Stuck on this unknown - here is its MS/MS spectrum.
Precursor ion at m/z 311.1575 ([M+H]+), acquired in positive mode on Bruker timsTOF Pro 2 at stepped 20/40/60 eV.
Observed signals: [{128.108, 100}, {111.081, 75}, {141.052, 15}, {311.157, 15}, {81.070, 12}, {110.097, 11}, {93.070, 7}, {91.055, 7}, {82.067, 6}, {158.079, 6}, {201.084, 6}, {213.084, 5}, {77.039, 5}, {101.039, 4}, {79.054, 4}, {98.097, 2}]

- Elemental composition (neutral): C16H20F2N2O2
- Which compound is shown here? 1-[2-(2,3-difluorophenyl)ethyl]-3-{6-oxaspiro[2.5]octan-1-yl}urea
- SMILES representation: O=C(NCCc1cccc(F)c1F)NC1CC12CCOCC2
